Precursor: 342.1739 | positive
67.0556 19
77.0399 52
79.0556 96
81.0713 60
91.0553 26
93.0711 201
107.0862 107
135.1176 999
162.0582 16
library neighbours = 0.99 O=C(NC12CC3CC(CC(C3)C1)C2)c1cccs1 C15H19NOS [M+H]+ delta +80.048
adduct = [M+H]+
candidate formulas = C17H27NO4S (+1.6 ppm), C10H22ClF2N9 (+3.4 ppm), C14H26ClF2N3O2 (-4.5 ppm), C14H31NO4S2 (-8.3 ppm); 38 CHNOPSFCl formulas within 10 ppm
formula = C17H27NO4S
fragments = 135.1176 C10H15+, 107.0862 C8H11+, 93.0711 C7H9+, 81.0713 C6H9+, 79.0556 C6H7+
smiles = O=C(NCC1(O)CCS(=O)(=O)CC1)C1C2CC3CC(C2)CC1C3
instrument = Bruker timsTOF Pro 2
collision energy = 60 eV
ccs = 182.8
